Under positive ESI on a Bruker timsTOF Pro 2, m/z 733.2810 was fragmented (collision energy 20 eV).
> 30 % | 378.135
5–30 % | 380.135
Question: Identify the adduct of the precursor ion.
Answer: [2M+Na]+
Question: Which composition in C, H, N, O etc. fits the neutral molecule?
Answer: C17H25NO5S
Question: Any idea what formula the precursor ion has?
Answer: C34H50N2NaO10S2+
Question: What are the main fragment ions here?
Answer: 378.135 C17H25NNaO5S+
